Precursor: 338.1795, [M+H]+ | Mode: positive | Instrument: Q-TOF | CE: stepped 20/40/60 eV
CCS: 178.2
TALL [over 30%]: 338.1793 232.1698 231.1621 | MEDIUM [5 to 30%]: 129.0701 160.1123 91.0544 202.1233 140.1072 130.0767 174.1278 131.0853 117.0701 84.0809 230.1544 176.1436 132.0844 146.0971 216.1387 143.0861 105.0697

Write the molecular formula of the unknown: C18H27NO3S
Annotation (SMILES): CC(C)S(=O)(=O)C(C)C(=O)N1CCCC(c2ccccc2)CC1
